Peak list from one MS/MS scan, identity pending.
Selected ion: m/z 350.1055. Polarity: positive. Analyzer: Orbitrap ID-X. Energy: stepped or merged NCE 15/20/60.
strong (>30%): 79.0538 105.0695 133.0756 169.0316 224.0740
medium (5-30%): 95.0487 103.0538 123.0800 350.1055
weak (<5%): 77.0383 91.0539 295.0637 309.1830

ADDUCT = [M+H]+
FRAGMENTS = 224.0740 C11H14NO2S+; 169.0316 C8H9O2S+; 79.0538 C6H7+
DIAGNOSTIC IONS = 91.0539 = benzyl/tropylium
FORMULA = C17H19NO5S
SMILES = O=c1cc(OC2CN(S(=O)(=O)c3ccc(CC)cc3)C2)cc(C)o1
